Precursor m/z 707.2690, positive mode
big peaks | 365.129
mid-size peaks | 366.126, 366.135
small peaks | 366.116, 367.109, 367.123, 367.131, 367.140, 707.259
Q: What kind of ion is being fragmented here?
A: [2M+Na]+
Q: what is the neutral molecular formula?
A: C19H22N2O2S
Q: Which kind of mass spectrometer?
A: Bruker timsTOF Pro 2
Q: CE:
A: 20 eV
Q: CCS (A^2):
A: 248.1
